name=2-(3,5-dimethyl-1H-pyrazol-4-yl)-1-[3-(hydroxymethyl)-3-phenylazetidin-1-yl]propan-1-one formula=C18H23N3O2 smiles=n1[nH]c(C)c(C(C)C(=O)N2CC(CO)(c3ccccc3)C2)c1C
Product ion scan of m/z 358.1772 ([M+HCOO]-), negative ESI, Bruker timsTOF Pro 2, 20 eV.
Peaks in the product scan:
peaks = [(153.066,0.05),(282.162,1.00,"C17H20N3O-"),(312.171,0.40,"C18H22N3O2-")]
Collision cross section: 184.8
